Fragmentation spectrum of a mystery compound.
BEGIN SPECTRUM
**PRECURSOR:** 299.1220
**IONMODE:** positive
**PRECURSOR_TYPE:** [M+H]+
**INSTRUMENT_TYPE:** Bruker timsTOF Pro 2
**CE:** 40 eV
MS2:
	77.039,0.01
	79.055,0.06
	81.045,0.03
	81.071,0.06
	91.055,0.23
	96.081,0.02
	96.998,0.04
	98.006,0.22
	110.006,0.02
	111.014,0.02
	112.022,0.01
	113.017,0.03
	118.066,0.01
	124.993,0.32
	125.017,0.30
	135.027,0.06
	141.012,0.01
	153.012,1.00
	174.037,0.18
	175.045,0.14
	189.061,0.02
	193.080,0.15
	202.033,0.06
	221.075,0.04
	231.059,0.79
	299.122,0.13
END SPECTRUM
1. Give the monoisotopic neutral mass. 298.1140
2. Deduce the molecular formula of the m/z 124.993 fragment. C5H3NOS+
3. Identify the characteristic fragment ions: 91.055 = benzyl/tropylium
4. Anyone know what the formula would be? C17H18N2OS
5. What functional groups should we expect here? amide, benzene ring, thiazole
6. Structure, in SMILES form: O=C(c1cnc(Cc2ccccc2)s1)N1CC(C2CC2)C1
